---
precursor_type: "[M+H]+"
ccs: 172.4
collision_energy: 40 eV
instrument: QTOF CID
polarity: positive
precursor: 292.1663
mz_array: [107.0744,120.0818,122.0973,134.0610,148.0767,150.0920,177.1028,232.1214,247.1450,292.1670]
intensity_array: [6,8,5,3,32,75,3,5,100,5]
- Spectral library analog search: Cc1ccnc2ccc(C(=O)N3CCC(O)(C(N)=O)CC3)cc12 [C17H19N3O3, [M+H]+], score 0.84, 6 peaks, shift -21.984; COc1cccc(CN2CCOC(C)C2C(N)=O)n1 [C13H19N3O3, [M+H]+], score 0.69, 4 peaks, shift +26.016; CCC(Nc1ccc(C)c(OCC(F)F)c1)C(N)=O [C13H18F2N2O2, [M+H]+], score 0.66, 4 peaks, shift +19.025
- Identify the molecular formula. C15H21N3O3
- Which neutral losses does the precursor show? CH3NO (formamide (or NH3 + CO)) to 247.1450
- RDBE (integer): 7
- Proposed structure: CC(C)c1ccc(C(=O)N2CCC(O)(C(N)=O)CC2)cn1
